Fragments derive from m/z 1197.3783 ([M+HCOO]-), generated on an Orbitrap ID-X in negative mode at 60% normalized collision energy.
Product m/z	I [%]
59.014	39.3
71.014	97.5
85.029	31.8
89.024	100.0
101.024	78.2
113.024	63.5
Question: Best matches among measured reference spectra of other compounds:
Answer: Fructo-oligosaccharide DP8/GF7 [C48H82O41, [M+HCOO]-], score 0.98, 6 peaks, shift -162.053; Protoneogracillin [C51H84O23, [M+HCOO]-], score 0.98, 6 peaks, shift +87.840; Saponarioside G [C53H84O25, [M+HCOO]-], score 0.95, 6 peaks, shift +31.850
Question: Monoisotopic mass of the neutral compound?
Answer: 1152.3803
Question: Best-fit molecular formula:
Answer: C42H72O36
Question: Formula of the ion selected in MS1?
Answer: C43H73O38-
Question: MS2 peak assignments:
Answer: 101.024 C4H5O3-; 89.024 C3H5O3-; 71.014 C3H3O2-
Question: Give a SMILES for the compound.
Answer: OCC1OC(OC2(COC3(COC4(COC5(COC6(COC7(CO)OC(CO)C(O)C7O)OC(CO)C(O)C6O)OC(CO)C(O)C5O)OC(CO)C(O)C4O)OC(CO)C(O)C3O)OC(CO)C(O)C2O)C(O)C(O)C1O
Question: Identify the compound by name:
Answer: 1-Kestoheptaose
